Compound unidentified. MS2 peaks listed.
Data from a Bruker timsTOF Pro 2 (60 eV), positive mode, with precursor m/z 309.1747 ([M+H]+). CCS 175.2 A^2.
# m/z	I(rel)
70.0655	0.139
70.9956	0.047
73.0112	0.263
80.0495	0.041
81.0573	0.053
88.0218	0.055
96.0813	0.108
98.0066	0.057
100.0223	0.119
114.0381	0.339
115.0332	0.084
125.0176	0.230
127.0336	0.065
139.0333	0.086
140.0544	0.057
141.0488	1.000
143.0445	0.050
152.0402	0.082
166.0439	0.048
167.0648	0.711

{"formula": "C15H24N4OS", "groups": "amide, tertiary amine, aniline nitrogen, piperazine, pyrrolidine, thiazole", "smiles": "Cc1csc(N2CCN(C(C)C(=O)N3CCCC3)CC2)n1"}
